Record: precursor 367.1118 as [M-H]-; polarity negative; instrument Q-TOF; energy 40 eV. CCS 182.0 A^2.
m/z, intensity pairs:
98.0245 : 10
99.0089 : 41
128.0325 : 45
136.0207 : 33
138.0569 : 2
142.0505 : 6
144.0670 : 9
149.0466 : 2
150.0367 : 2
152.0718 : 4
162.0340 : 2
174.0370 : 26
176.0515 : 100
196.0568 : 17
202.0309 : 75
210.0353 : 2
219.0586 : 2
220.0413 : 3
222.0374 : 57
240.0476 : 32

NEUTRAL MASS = 368.1184
FORMULA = C17H18F2N2O5
SMILES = O=C(O)CC1CN(C(=O)C2CC(=O)N(c3ccc(F)cc3F)C2)CCO1
